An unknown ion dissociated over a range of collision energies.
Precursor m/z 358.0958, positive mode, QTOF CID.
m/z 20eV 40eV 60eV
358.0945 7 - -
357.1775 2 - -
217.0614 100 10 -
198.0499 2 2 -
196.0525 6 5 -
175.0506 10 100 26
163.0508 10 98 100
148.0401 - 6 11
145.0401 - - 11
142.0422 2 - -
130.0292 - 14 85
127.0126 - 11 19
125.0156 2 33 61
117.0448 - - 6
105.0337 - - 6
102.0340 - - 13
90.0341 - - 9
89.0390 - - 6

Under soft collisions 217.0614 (C11H9N2O3+) leads; under hard collisions 163.0508 (C8H7N2O2+) leads.
adduct	[M+H]+
formula	C18H16ClN3O3
smiles	O=C(CCn1[nH]c(=O)c2ccccc2c1=O)NCc1cccc(Cl)c1
